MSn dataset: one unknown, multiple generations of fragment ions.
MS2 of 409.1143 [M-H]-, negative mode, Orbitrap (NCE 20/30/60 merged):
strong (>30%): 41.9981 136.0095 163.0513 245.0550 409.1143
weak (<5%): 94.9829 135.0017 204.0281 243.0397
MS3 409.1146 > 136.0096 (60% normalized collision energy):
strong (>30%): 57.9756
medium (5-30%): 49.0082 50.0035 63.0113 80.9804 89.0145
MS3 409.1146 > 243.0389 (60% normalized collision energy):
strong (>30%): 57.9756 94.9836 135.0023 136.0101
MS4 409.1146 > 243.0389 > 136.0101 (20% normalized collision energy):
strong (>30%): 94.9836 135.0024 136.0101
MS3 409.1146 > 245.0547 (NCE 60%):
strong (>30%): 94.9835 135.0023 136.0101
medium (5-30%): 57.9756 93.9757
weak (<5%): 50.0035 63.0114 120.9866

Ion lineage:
C21H18FN4O2S- -(C15H14FN2O2)-> C6H4N2S-
C21H18FN4O2S- -(C8H10N2O2)-> C13H8FN2S- -(C7H4F)-> C6H4N2S-
C21H18FN4O2S- -(C8H8N2O2)-> C13H10FN2S-
Q: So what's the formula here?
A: C21H19FN4O2S
Q: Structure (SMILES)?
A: Cc1nn(Cc2ccc(F)cc2)c2sc(C(=O)NCCc3ccc(=O)[nH]c3)cc12
